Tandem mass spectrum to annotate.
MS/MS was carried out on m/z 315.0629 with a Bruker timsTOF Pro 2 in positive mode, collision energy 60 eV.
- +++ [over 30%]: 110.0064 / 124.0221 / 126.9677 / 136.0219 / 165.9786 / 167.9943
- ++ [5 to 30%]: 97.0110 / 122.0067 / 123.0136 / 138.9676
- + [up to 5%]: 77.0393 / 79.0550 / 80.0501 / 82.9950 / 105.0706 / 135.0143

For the [M+H]+ case the neutral comes to 315.0629 - 1.0073 = 314.0556 Da.
At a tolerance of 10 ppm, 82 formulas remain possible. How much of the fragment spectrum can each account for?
C13H15FN2O2S2 -0.9 ppm, 100%
C9H12F2N2O8 -1.7 ppm, 62%
C12H11FN2O7 +1.9 ppm, 57%
C10H13F3N2O4S +2.6 ppm, 90%
C16H14N2OS2 +2.8 ppm, 100%
Rather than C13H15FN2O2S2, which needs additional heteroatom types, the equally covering C16H14N2OS2 is selected (+2.8 ppm, RDBE 11).
MS2 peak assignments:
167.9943 C7H6NS2+, loss of C9H9NO
165.9786 C7H4NS2+, loss of C9H11NO
105.0706 C8H9+, loss of C8H6N2OS2
77.0393 C6H5+, loss of C10H10N2OS2; phenyl
Each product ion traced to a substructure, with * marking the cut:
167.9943 *c1cnc(-c2ccsc2)s1
165.9786 *c1cnc(-c2ccsc2)s1
105.0706 *c1cc(C)ccc1C
Result: N-(2,5-dimethylphenyl)-2-(thiophen-3-yl)-1,3-thiazole-5-carboxamide | C16H14N2OS2 | Cc1ccc(C)c(NC(=O)c2cnc(-c3ccsc3)s2)c1
